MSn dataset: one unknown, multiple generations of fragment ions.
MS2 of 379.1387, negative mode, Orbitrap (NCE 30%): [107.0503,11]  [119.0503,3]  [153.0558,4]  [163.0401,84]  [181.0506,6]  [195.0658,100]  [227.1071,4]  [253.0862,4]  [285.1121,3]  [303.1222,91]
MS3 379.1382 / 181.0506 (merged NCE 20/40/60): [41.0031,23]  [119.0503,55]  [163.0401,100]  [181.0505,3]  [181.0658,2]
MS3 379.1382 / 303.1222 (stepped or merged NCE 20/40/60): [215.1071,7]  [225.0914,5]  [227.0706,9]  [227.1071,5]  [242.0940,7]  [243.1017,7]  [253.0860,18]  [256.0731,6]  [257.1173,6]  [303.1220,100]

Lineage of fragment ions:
C19H23O8-, minus C10H14O4 gives C9H9O4-
C19H23O8-, minus C2H4O3 gives C17H19O5-
Adduct	[M-H]-
Formula	C19H24O8
Class	Benzoic acids and derivatives
Smiles	COC(=O)c1c(C)cc(OC2=C(C)C(=O)C(O)C(C)(OC)C2O)c(C)c1O
